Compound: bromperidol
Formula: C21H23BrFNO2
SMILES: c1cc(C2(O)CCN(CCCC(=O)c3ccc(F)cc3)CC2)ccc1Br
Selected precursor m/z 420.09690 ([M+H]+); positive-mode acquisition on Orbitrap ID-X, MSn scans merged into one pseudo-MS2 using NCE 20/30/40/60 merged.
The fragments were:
- large (> 30 %): 75.02286 [C6H3+] / 113.03968 / 123.02398 [C7H4FO+] / 165.07101 [C10H10FO+]
- medium (5–30 %): 420.09700 [C21H24BrFNO2+]
- small (≤ 5 %): 74.01502 [C6H2+] / 95.02915 [C6H4F+] / 402.08652 [C21H22BrFNO+]
